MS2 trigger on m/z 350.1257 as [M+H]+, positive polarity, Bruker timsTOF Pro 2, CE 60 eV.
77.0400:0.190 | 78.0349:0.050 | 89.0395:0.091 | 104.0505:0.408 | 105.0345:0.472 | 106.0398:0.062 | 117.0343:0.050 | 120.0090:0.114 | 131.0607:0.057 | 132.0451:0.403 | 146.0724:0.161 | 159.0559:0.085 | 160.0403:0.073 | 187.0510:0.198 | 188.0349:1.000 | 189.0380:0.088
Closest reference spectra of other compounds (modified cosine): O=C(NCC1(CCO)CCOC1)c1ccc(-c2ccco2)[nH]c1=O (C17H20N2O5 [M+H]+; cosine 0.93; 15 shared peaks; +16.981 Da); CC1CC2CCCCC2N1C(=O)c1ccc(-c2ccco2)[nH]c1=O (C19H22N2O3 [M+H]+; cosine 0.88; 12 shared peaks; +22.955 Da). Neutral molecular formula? C18H15N5O3. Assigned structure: N#Cc1cccnc1NCCNC(=O)c1ccc(-c2ccco2)[nH]c1=O.
